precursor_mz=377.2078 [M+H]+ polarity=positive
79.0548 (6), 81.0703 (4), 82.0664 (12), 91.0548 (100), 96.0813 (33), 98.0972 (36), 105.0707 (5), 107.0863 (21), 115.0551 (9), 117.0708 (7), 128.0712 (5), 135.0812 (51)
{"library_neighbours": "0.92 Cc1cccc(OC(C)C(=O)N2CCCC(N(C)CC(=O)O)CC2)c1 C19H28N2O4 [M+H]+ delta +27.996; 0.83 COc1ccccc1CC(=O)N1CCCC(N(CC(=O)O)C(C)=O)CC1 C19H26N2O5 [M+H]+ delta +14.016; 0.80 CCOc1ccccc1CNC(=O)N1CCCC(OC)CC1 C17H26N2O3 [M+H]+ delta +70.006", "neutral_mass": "376.1998", "candidate_formulas": "C20H28N2O5 (+1.9 ppm), C10H26F2N8O5 (+2.9 ppm), C19H31F2O3P (+7.0 ppm), C14H26F2N8S (+9.6 ppm); 60 CHNOPSFCl formulas within 10 ppm", "formula": "C20H28N2O5", "groups": "carboxylic acid; amide; benzene ring", "smiles": "C(C(=O)O)N(C(C)=O)C1CCCN(C(=O)C(C)Oc2cccc(C)c2)CC1", "instrument": "Bruker timsTOF Pro 2", "collision_energy": "60 eV", "ccs": "189.5"}
